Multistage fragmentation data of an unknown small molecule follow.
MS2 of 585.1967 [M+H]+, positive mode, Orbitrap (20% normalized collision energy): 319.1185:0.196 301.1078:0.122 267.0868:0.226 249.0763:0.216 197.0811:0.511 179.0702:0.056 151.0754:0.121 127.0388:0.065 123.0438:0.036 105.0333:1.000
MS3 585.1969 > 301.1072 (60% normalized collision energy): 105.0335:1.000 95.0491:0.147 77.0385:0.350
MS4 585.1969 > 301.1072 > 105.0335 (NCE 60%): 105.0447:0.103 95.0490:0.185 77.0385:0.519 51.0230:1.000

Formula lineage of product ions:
C30H33O12+ -(C13H16O7)-> C17H17O5+ -(C10H12O4)-> C7H5O+
{"formula": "C30H32O12", "smiles": "C1(O)C(O)C(COC(=O)c2ccccc2)OC(OC23CC4C5(O)CC2(C)OC(O5)C43COC(=O)c2ccccc2)C1O", "name": "Benzoylpaeoniflorin", "reported_from": "Paeonia lactiflora, Paeonia emodi, Paeonia rockii, Paeonia peregrina and others"}
